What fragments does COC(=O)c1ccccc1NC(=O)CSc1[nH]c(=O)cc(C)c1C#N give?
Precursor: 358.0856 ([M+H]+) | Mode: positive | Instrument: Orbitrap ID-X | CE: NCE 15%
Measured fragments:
120.044 433 C7H6NO+
152.071 999 C8H10NO2+
179.028 32 C8H7N2OS+
207.022 695 C9H7N2O2S+
